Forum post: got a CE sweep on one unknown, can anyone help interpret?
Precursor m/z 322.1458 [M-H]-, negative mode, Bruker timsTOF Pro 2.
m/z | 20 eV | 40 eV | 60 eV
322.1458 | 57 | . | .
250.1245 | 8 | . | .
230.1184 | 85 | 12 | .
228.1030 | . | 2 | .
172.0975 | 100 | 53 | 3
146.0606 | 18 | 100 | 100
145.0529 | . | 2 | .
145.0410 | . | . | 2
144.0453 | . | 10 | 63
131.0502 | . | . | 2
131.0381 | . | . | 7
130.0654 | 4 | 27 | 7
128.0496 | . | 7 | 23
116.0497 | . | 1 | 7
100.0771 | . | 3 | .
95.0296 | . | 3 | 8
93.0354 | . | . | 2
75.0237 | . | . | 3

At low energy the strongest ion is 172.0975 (C8H14NO3-), but at high energy 146.0606 (C9H8NO-) outgrows it.
- Which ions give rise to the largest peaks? 230.1184 C14H16NO2-; 172.0975 C8H14NO3-; 146.0606 C9H8NO-; 144.0453 C9H6NO-; 130.0654 C9H8N-
- Deduce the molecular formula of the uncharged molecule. C17H22FNO4
- Output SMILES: O=C(O)CCN(CC1CCCO1)C(=O)CCc1ccccc1F
